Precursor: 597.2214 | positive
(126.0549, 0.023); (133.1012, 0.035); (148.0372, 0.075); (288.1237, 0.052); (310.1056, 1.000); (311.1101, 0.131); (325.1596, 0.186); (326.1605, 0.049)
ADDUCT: [2M+Na]+
NEUTRAL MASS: 287.1158
FORMULA: C16H17NO4
FRAGMENTS: 310.1056 C16H17NNaO4+; 148.0372 C6H7NNaO2+
GROUPS: carboxylic acid, amide, benzene ring, furan
SMILES: c1ccc(C)cc1C(CC(=O)O)NC(=O)c1ccc(C)o1
INSTRUMENT: Bruker timsTOF Pro 2
COLLISION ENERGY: stepped 20/40/60 eV
CCS: 249.7
